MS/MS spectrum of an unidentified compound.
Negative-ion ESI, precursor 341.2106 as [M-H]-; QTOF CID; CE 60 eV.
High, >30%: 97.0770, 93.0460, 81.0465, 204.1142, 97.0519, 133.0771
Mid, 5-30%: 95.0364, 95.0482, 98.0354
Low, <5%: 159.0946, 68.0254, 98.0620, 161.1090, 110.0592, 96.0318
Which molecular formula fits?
C18H26N6O
Known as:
(3S,4S)-N-[(1-tert-butyl-1H-1,2,4-triazol-5-yl)methyl]-4-methyl-1-(pyridin-2-yl)pyrrolidine-3-carboxamide
Can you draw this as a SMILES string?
CC1CN(c2ccccn2)CC1C(=O)NCc1ncnn1C(C)(C)C
